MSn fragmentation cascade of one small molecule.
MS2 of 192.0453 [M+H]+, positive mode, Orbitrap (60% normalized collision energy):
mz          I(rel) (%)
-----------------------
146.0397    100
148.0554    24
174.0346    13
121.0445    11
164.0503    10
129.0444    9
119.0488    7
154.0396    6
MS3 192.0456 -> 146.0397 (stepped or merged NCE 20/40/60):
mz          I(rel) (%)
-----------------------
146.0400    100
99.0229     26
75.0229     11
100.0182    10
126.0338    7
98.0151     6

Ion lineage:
C10H7FNO2+ -(CH2O2)-> C9H5FN+
Question: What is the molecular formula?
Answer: C10H6FNO2
Question: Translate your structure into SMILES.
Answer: O=C(O)c1ccc(F)c2ccncc12
